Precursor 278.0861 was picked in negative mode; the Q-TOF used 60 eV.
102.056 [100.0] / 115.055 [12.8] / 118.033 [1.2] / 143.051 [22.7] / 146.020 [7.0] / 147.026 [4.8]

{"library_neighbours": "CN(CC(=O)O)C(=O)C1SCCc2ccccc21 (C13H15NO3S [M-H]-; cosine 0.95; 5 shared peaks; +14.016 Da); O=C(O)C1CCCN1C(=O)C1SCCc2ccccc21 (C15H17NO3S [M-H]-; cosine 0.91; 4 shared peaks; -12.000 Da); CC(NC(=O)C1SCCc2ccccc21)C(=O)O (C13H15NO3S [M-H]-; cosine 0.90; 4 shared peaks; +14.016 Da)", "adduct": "[M-H]-", "candidate_formulas": "C12H11F2N5O (+0.8 ppm), C8H16F3NO6 (+1.4 ppm), C14H17NO3S (+1.7 ppm); 24 CHNOPSFCl formulas within 10 ppm", "formula": "C14H17NO3S", "groups": "carboxylic acid; amide; thioether; benzene ring", "smiles": "CC(C(=O)O)N(C)C(=O)C1SCCc2ccccc21"}
